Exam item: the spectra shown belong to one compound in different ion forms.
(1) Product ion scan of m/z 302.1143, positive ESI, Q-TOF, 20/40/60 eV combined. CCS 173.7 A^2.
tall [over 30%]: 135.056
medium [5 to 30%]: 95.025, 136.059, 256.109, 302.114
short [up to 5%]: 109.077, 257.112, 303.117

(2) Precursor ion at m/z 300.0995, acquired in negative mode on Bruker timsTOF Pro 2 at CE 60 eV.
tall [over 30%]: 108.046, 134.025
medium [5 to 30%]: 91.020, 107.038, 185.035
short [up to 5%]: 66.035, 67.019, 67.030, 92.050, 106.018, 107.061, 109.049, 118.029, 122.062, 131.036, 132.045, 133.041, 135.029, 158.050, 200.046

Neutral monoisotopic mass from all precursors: 301.1070 from 302.1143 as [M+H]+, 301.1068 from 300.0995 as [M-H]-.
Identify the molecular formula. C15H15N3O4. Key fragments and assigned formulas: from the [M-H]- precursor, 185.035 C10H5N2O2-, 134.025 C7H4NO2-, 108.046 C6H6NO-, 107.038 C6H5NO-, 91.020 C6H3O-. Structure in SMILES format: O=C(O)COc1cccc(NC(=O)c2cnn(C3CC3)c2)c1.
